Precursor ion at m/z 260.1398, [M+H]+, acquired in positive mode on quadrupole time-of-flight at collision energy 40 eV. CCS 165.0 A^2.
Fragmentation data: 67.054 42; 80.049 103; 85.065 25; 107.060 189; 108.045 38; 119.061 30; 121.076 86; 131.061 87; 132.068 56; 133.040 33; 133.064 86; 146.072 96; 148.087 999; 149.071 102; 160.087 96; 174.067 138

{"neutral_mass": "259.1321", "precursor_ion": "C14H18N3O2+", "fragments": "174.067 C9H8N3O+, 148.087 C8H10N3+, 80.049 C5H6N+", "formula": "C14H17N3O2", "rdbe": "8", "groups": "amide, benzene ring, pyrazole", "smiles": "C(=O)(Nc1ccc2c(C)n[nH]c2c1)C1CCCOC1"}
